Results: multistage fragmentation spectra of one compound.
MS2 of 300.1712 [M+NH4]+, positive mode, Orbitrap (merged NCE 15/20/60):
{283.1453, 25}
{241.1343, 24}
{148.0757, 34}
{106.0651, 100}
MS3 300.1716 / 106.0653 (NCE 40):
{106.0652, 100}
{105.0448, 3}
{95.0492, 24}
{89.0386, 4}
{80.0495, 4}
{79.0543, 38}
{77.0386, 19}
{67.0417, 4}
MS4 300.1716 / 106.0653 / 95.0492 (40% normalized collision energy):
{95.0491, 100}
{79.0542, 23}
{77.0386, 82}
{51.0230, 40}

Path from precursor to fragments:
C17H22N3O2+, minus C10H14N2O2 gives C7H8N+
{"formula": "C17H18N2O2", "name": "4',4''-Methylenebis(acetanilide)", "smiles": "CC(=O)Nc1ccc(Cc2ccc(NC(C)=O)cc2)cc1"}
